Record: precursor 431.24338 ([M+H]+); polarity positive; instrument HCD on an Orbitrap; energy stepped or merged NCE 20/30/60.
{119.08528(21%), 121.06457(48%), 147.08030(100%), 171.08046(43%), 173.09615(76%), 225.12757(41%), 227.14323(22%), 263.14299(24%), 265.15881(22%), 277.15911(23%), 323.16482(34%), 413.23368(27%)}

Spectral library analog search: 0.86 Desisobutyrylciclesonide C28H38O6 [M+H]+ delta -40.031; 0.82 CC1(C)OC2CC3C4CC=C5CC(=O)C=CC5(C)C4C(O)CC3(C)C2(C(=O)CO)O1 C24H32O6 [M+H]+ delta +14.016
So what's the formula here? C25H34O6
For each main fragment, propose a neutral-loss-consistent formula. 225.12757 C16H17O+, 173.09615 C12H13O+, 171.08046 C12H11O+, 147.08030 C10H11O+, 121.06457 C8H9O+
The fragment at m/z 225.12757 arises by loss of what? C9H18O5
So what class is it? Hydroxysteroids
Output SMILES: CCCC1OC2CC3C4CCC5=CC(=O)C=CC5(C)C4C(O)CC3(C)C2(C(=O)CO)O1
Exam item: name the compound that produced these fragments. budesonide
